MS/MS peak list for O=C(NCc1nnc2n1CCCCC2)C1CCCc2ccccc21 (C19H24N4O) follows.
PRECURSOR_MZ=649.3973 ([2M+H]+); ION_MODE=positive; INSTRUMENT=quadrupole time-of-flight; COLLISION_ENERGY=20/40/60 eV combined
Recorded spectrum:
325.203 (1.000) 167.130 (0.206) 150.103 (0.020)
Collision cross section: 249.7
